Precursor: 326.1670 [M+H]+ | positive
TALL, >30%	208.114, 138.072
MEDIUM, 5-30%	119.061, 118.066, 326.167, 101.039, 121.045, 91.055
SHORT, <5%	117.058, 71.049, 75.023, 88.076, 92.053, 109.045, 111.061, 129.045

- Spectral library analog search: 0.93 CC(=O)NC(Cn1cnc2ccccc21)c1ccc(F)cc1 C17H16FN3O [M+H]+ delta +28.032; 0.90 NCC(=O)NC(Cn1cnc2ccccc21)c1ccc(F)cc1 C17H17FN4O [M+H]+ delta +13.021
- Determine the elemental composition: C19H20FN3O
- Suggested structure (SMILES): CCCC(=O)NC(Cn1cnc2ccccc21)c1ccc(F)cc1
- Exam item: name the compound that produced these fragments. N-[2-(1H-1,3-benzodiazol-1-yl)-1-(4-fluorophenyl)ethyl]butanamide
- Instrument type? Bruker timsTOF Pro 2
- Collision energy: stepped 20/40/60 eV
- CCS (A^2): 180.1
